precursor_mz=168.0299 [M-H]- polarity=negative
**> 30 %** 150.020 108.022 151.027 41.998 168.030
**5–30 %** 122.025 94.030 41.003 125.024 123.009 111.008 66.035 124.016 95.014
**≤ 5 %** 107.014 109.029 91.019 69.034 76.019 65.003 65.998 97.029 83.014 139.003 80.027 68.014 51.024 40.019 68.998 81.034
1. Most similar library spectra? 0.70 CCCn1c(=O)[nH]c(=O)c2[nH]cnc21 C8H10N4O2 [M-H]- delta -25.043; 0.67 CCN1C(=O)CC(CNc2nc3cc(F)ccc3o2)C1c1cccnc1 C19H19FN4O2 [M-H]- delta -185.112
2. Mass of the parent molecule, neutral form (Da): 169.0375
3. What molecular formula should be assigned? C7H7NO4
4. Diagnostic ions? 41.998 = cyanate
5. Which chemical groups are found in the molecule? amide, phenol, benzene ring
6. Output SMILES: O=C(NO)c1ccc(O)c(O)c1
7. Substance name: Didox
8. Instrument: Orbitrap ID-X, MSn scans merged into one pseudo-MS2
9. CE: stepped or merged NCE 20/30/40/60
